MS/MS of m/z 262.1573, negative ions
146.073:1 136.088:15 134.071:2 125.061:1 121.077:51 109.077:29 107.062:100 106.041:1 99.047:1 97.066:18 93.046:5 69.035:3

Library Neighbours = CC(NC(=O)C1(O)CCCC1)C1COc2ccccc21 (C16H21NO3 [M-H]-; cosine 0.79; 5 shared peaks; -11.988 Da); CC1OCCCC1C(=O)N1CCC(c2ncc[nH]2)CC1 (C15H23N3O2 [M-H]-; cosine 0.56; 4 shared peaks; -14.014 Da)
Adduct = [M-H]-
Formula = C14H21N3O2
Fragments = 136.088 C7H10N3-; 121.077 C7H9N2-; 109.077 C6H9N2-; 107.062 C6H7N2-; 97.066 C6H9O-; 93.046 C5H5N2-; 69.035 C4H5O-
Smiles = Cc1cc(CNC(=O)C(C)(O)C2CCC2)nc(C)n1
Instrument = Bruker timsTOF Pro 2
Collision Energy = 40 eV
Ccs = 168.1
